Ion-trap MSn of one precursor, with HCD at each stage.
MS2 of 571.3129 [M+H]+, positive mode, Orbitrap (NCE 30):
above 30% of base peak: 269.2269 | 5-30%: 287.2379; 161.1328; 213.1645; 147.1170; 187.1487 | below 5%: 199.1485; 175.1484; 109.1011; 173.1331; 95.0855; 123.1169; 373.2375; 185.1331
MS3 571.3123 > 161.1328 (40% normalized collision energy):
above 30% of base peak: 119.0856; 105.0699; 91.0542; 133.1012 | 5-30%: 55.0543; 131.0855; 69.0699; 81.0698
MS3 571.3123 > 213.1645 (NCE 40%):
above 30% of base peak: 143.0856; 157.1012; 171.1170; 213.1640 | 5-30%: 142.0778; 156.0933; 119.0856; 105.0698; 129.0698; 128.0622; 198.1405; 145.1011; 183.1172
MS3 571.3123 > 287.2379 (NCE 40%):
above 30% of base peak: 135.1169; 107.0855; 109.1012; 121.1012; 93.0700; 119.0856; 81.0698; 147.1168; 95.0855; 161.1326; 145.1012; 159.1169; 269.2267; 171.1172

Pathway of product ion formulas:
C29H47O11+ -(C17H30O11)-> C12H17+
C29H47O11+ -(C13H26O11)-> C16H21+
C29H47O11+ -(C9H16O10)-> C20H31O+
{"formula": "C29H46O11", "class": "Terpene glycosides", "smiles": "C=C1C(OC2OC(CO)C(O)C(O)C2O)CC2C(C)(C)C(O)CCC2(C)C1CCC(C)=CCOC(=O)CC(=O)O"}
